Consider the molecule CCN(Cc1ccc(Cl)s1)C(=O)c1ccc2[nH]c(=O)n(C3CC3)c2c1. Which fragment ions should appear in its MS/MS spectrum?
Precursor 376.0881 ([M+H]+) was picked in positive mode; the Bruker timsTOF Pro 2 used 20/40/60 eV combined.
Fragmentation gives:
87.000 ... 30 / 130.060 ... 42 / 130.972 ... 999 C5H4ClS+ / 173.071 ... 91 C10H9N2O+ / 187.087 ... 24 / 201.066 ... 943 C11H9N2O2+ / 376.089 ... 39 C18H19ClN3O2S+
